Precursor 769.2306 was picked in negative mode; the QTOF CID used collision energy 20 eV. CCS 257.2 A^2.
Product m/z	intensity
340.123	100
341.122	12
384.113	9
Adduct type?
[2M-H]-
What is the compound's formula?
C17H23NO7S
List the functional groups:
carboxylic acid, methoxy, sulfonamide, benzene ring, morpholine
Q: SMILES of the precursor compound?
C1C(C)OC2(CCOC2)CN1S(=O)(=O)c1ccc(OC)cc1CC(=O)O
